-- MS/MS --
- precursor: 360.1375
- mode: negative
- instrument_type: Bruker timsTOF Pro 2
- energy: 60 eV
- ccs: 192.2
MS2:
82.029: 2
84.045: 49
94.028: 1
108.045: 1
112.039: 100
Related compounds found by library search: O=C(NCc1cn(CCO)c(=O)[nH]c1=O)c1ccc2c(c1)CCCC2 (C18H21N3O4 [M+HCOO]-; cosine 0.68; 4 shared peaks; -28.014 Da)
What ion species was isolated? [M+HCOO]-
Predicted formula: C14H19F2N3O3
Note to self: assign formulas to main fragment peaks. 112.039 C5H6NO2-; 84.045 C4H6NO-
Which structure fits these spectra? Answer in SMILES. CNC(=O)C1CC(=O)N(C2CN(C(=O)C3CC(F)(F)C3)C2)C1
So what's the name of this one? 1-[1-(3,3-difluorocyclobutanecarbonyl)azetidin-3-yl]-N-methyl-5-oxopyrrolidine-3-carboxamide
